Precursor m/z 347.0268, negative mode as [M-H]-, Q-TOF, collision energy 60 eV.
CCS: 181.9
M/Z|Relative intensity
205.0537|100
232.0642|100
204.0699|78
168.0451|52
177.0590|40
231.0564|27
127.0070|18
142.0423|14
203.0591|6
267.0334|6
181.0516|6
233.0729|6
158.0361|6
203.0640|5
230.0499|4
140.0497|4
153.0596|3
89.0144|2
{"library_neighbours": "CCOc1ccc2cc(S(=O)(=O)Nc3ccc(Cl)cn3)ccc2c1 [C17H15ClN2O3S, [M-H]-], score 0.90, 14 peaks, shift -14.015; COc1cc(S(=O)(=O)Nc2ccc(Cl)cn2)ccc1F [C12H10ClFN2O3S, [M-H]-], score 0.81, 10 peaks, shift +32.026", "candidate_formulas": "C16H13ClN2O3S (+1.5 ppm), C14H12N4O3S2 (-2.9 ppm), C16H13ClF4S (-6.3 ppm), C11H7F3N4O6 (+6.6 ppm), C13H8F4N2O5 (-8.2 ppm); 135 CHNOPSFCl formulas within 10 ppm", "formula": "C16H13ClN2O3S", "smiles": "O=S(=O)(Nc1ccc(Cl)cn1)c1ccc2cc(OC)ccc2c1"}
